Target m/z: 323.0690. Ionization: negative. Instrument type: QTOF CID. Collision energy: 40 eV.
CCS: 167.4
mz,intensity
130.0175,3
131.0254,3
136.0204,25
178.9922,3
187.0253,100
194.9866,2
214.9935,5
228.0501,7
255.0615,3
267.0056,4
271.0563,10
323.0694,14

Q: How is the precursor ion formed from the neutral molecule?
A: [M-H]-
Q: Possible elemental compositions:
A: C12H15F3N2O3S (+2.2 ppm), C18H16N2S2 (+2.4 ppm), C13H14FN4O3P (-7.6 ppm), C7H18F2N4O4S2 (+7.8 ppm); 87 CHNOPSFCl formulas within 10 ppm
Q: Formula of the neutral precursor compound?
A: C12H15F3N2O3S
Q: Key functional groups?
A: amide, sulfonamide, benzene ring, aryl fluoride
Q: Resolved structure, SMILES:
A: c1(F)ccc(NC(=O)C(F)F)cc1S(=O)(=O)NC(C)(C)C
